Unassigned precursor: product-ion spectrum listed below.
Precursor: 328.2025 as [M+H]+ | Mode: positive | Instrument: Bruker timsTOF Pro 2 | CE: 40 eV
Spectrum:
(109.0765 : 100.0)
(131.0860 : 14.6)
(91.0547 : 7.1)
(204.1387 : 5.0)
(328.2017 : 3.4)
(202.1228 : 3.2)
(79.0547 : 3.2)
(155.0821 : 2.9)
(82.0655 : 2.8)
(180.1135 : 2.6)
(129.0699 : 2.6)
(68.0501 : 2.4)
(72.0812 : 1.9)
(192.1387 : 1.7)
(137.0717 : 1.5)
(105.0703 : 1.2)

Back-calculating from [M+H]+, 328.2025 - 1.0073 yields a neutral mass of 327.1952 Da.
formula_candidates=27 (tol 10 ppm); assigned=C19H25N3O2; error=+1.7 ppm; rdbe=9
Annotated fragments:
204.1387 C13H18NO+, loss of C6H8N2O
202.1228 C13H16NO+, loss of C6H10N2O
131.0860 C10H11+, loss of C9H15N3O2
109.0765 C6H9N2+, loss of C13H17NO2
91.0547 C7H7+, loss of C12H19N3O2; benzyl/tropylium
79.0547 C6H7+, loss of C13H19N3O2
Structural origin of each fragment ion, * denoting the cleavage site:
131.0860 *CC(*)CCc1ccccc1
109.0765 *Cn1nc(C)cc1C
91.0547 *Cc1ccccc1
79.0547 *c1ccccc1
The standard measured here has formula C19H25N3O2 and structure c1cccc(CCC2CN(C(=O)Cn3nc(C)cc3C)CCO2)c1.
Can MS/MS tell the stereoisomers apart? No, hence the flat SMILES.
